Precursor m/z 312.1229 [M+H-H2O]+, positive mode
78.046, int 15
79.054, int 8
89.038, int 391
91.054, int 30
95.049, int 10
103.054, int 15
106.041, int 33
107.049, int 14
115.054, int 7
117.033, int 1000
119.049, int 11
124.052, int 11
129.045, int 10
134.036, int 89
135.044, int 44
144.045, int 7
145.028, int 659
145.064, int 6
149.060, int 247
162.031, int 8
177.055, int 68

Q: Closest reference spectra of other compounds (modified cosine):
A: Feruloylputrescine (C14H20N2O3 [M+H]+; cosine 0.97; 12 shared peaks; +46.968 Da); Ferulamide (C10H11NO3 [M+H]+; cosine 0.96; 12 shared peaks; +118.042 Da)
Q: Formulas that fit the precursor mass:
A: C18H19NO5 (-0.4 ppm), C11H25ClN3O4P (-2.8 ppm), C13H22F3NO3S (-3.2 ppm); 25 CHNOPSFCl formulas within 5 ppm
Q: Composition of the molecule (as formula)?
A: C18H19NO5
Q: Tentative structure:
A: COc1cc(C=CC(=O)NCC(O)c2ccc(O)cc2)ccc1O
Q: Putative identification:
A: N-trans-Feruloyloctopamine
Q: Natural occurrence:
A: Solanum melongena, Caroxylon tetrandrum, Solanum tuberosum and 2 more
Q: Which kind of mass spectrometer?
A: Orbitrap ID-X
Q: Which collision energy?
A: NCE 60%
